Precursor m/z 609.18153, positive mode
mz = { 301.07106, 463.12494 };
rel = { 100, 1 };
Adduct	[M+H]+
Candidate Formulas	C20H39Cl2F4N4O4PS (0.0 ppm), C28H32O15 (+0.2 ppm), C19H37ClF4N4O7S2 (+2.3 ppm); 470 CHNOPSFCl formulas within 5 ppm
Formula	C28H32O15
Fragments	301.07106 C16H13O6+
Np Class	Shikimates and Phenylpropanoids > Flavonoids > Flavones
Name	7-O-[alpha-L-rhamnosyl-(1->2)-beta-D-glucosyl]chrysoeriol
Smiles	COc1cc(-c2cc(=O)c3c(O)cc(OC4OC(CO)C(O)C(O)C4OC4OC(C)C(O)C(O)C4O)cc3o2)ccc1O
Reported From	Morinda morindoides
Instrument	Orbitrap ID-X
Collision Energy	NCE 20%
